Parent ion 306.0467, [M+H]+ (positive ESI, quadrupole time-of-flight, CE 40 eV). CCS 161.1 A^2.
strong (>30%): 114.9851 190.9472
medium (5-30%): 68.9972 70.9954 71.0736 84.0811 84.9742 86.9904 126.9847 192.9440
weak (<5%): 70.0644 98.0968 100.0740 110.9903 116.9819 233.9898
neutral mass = 305.0392
formula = C11H15NO5S2
fragments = 190.9472 C5H3O4S2+, 114.9851 C4H3O2S+, 84.0811 C5H10N+
smiles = CC1OCCN(S(=O)(=O)c2ccc(C(=O)O)s2)C1C
name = 5-[(2,3-dimethylmorpholin-4-yl)sulfonyl]thiophene-2-carboxylic acid
